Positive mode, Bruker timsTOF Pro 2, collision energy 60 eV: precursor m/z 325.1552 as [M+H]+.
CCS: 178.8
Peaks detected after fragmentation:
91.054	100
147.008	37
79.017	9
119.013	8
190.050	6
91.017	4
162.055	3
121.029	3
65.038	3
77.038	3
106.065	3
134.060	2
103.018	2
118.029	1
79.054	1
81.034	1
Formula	C19H20N2O3
Smiles	CC(CNC(=O)c1ccc2c(c1)C(=O)NCCO2)c1ccccc1
